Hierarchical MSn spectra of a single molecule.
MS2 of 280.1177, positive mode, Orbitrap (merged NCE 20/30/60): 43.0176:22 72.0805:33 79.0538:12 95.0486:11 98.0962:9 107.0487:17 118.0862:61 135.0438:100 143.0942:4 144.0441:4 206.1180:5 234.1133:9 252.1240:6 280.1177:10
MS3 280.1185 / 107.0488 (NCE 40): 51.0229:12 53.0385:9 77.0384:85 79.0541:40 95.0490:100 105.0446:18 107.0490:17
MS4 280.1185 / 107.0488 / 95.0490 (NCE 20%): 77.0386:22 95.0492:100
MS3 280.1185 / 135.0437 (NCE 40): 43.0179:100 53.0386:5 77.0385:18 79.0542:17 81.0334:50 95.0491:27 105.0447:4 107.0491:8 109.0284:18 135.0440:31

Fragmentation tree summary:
C14H18NO5+, minus C7H11NO4 gives C7H7O+, minus C gives C6H7O+
C14H18NO5+, minus C6H11NO3 gives C8H7O2+
Q: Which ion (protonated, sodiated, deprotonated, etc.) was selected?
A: [M+H]+
Q: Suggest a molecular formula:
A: C14H17NO5
Q: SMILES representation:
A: CCCN(CC(=O)O)C(=O)C1COc2ccccc2O1
